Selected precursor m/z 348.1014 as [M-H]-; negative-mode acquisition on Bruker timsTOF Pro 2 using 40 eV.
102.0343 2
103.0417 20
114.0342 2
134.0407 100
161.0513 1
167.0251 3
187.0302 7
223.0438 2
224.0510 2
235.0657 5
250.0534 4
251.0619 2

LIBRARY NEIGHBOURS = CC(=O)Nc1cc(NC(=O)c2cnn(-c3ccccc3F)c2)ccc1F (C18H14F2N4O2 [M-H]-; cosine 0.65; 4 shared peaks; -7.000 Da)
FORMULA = C17H12FN7O
RDBE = 15
GROUPS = amide, benzene ring, pyrazole, aryl fluoride
SMILES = N(C(=O)c1cc(F)ccc1-n1cccn1)c1ccc(-c2nnn[nH]2)cc1
